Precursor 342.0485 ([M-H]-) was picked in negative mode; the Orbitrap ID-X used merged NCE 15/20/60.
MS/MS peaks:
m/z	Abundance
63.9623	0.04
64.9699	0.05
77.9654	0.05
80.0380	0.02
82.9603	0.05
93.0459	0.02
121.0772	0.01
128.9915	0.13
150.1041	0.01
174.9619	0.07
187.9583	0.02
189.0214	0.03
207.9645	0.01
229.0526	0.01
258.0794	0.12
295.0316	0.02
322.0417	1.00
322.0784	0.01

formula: C14H15ClFN3O2S
smiles: O=S(=O)(c1cc(Cl)ccc1F)N1CCCC(c2ncc[nH]2)C1
name: 1-(5-chloro-2-fluorobenzenesulfonyl)-3-(1H-imidazol-2-yl)piperidine
